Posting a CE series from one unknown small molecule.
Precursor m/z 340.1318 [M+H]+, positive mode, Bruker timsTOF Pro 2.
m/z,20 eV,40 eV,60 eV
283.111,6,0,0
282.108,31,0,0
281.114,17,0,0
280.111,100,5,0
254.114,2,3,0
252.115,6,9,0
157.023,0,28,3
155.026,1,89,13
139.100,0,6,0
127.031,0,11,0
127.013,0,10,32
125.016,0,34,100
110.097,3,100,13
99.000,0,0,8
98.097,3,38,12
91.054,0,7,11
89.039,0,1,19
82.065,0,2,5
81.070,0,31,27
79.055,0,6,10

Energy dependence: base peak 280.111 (C15H19ClNO2+) at low CE -> 125.016 (C7H6Cl+) at high CE.
1. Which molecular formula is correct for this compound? C17H22ClNO4
2. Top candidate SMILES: COC(=O)C1(NC(=O)COc2ccc(Cl)cc2C)CCCCC1
